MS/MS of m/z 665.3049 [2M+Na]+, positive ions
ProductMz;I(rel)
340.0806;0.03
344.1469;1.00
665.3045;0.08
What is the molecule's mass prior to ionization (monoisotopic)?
321.1576
Elemental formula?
C17H23NO5
Give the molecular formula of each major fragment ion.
344.1469 C17H23NNaO5+
MS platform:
Bruker timsTOF Pro 2
Which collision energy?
stepped 20/40/60 eV
Collision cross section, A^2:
265.5
